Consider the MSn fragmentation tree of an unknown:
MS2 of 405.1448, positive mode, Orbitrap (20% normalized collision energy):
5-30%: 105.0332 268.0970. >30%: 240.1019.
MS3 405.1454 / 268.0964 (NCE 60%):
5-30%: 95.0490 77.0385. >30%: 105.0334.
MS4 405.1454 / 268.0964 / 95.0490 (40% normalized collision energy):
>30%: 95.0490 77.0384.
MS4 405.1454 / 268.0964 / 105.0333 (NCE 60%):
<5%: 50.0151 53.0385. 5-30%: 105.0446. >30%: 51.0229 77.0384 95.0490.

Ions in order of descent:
C23H21N2O5+, minus C7H7NO2 gives C16H14NO3+, minus C10H7NO2 gives C6H7O+
C23H21N2O5+, minus C7H7NO2 gives C16H14NO3+, minus C9H9NO2 gives C7H5O+
Adduct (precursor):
[M+H]+
Neutral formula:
C23H20N2O5
Putative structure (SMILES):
O=C(O)c1ccc(NC(=O)C(Cc2ccc(O)cc2)NC(=O)c2ccccc2)cc1
Library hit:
bentiromide
